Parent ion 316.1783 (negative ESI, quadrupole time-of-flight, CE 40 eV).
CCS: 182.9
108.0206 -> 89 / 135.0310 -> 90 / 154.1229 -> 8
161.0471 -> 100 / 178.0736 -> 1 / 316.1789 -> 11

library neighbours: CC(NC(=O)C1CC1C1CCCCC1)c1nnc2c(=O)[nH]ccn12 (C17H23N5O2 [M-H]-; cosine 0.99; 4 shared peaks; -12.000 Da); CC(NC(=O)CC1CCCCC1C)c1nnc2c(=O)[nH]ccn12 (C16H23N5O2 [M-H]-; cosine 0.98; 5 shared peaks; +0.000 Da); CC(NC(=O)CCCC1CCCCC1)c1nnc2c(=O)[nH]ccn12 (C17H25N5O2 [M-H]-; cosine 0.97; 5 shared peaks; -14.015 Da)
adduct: [M-H]-
neutral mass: 317.1852
candidate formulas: C16H23N5O2 (+1.3 ppm), C11H24ClN9 (+4.0 ppm), C11H23F4N5O (+5.4 ppm), C14H22F3N5 (+9.0 ppm); 15 CHNOPSFCl formulas within 10 ppm
formula: C16H23N5O2
precursor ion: C16H22N5O2-
groups: amide
smiles: CC(CC1CCCC1)C(=O)NC(C)c1nnc2c(=O)[nH]ccn12
name: 3-cyclopentyl-2-methyl-N-(1-{8-oxo-7H,8H-[1,2,4]triazolo[4,3-a]pyrazin-3-yl}ethyl)propanamide
